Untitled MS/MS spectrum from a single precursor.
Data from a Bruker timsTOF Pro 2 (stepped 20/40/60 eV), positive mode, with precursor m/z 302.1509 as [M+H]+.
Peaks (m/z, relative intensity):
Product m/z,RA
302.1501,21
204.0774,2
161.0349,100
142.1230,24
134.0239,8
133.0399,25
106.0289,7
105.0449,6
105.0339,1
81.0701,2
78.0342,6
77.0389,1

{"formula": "C16H19N3O3", "groups": "amide, morpholine, furan, pyrazole", "smiles": "O=C(c1cc(-c2ccoc2)n[nH]1)N1CCOCC1C1CCC1"}
